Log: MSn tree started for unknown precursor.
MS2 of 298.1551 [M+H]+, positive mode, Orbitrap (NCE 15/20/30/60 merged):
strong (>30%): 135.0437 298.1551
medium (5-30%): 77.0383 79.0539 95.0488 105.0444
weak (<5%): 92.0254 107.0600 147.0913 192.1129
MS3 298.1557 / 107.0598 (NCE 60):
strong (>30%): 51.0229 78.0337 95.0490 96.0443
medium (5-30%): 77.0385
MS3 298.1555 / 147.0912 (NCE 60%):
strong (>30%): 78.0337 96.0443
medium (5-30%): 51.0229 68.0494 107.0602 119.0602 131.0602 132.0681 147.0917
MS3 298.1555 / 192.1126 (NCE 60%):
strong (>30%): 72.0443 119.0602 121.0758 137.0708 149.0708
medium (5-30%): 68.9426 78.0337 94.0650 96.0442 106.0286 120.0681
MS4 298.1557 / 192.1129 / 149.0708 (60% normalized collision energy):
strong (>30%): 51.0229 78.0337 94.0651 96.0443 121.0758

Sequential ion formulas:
C17H20N3O2+, minus C11H13NO2 gives C6H7N2+
C17H20N3O2+, minus C8H9NO2 gives C9H11N2+
C17H20N3O2+, minus C7H6O gives C10H14N3O+, minus C2H5N gives C8H9N2O+
Neutral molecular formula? C17H19N3O2. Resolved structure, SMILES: c1cccnc1N1CCC(NC(=O)c2ccccc2OC)C1.
